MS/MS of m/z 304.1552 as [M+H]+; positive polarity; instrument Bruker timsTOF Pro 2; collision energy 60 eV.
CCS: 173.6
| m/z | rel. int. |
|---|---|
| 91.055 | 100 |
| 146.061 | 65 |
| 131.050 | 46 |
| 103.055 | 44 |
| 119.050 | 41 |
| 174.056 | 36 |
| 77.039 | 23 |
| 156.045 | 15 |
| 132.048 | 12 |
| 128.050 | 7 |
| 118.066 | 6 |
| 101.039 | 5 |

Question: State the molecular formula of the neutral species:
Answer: C17H21NO4
Question: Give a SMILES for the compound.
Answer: COCc1c(C(=O)NC2(C)CCOCC2)oc2ccccc12
Question: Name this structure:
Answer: 3-(methoxymethyl)-N-(4-methyloxan-4-yl)-1-benzofuran-2-carboxamide
